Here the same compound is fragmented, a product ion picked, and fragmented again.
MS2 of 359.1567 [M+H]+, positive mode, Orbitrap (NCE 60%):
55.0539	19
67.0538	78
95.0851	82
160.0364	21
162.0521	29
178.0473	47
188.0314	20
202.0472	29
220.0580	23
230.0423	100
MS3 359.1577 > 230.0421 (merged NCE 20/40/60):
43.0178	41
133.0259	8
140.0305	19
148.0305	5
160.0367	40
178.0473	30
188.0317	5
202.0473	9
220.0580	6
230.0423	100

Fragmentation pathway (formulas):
C17H22F3N2O3+ -(C7H15NO)-> C10H7F3NO2+
1. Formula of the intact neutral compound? C17H21F3N2O3
2. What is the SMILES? C1CC(CO)CCC1NC(=O)c1cc(NC(C)=O)cc(C(F)(F)F)c1
